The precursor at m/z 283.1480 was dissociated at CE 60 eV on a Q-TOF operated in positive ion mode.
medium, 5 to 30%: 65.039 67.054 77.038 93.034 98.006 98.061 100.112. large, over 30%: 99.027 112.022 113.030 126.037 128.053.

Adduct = [M+H]+
Formula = C14H22N2O2S
Smiles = CC(C)c1ncsc1C(=O)N1CC(C)(C)OCC1C
